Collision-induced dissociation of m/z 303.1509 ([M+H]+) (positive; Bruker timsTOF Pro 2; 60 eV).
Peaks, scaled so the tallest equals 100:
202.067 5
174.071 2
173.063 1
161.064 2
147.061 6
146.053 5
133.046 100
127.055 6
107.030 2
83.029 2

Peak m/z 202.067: C12H9FNO+
Neutral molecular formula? C17H19FN2O2
Structure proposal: Cn1c(C(=O)NCC2(CO)CC2)ccc1-c1ccc(F)cc1
Common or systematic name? 5-(4-fluorophenyl)-N-{[1-(hydroxymethyl)cyclopropyl]methyl}-1-methyl-1H-pyrrole-2-carboxamide
